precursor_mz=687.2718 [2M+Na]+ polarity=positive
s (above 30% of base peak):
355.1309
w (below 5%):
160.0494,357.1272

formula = C17H21ClN4O
precursor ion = C34H42Cl2N8NaO2+
smiles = Clc1cccc(C2CCN(C(=O)Nc3cc(C)n(C)n3)CC2)c1
instrument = Bruker timsTOF Pro 2
collision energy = stepped 20/40/60 eV
ccs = 254.7
